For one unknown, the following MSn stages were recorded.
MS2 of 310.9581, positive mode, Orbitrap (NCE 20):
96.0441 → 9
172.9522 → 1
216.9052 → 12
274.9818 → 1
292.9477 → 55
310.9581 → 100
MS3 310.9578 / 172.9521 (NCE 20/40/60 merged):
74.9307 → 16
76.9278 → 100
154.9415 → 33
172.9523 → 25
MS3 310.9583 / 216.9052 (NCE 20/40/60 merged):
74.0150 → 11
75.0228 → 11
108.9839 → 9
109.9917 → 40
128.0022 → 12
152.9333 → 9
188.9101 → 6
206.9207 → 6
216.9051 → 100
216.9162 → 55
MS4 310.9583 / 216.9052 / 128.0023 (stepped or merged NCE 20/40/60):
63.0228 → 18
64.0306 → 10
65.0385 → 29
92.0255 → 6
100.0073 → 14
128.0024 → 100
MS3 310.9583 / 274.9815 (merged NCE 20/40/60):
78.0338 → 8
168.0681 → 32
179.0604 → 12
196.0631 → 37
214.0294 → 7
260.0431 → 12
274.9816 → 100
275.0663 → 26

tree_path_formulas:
C12H9BrClN2O+, minus C5H6N2 gives C7H3BrClO+
C12H9BrClN2O+, minus ClH gives C12H8BrN2O+
{"adduct": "[M+H]+", "formula": "C12H8BrClN2O", "smiles": "O=C(Nc1ccccn1)c1cc(Br)ccc1Cl"}
